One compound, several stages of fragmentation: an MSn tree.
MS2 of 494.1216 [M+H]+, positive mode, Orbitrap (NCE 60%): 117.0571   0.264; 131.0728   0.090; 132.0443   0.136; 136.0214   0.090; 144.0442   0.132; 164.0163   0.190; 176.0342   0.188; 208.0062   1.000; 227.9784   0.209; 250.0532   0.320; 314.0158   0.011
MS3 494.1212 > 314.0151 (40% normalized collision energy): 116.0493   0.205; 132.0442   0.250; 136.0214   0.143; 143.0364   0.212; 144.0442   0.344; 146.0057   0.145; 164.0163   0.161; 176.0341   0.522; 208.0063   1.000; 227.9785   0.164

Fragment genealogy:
C22H25FN3O5S2+ -(C10H13FN2)-> C12H12NO5S2+
1. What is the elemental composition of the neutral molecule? C22H24FN3O5S2
2. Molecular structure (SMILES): CCCS(=O)(=O)c1c(S(=O)(=O)CCC)c2ccccn2c1C(=O)NN=Cc1cccc(F)c1
